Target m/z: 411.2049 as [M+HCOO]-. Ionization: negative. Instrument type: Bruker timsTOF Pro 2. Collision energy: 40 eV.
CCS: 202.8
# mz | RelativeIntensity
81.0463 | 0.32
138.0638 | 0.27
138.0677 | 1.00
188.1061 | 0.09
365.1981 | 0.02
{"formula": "C21H26N4O2", "smiles": "Cc1cc(C(=O)N(C)C2CN(C(=O)CC3CC3Cc3ccccc3)C2)[nH]n1"}
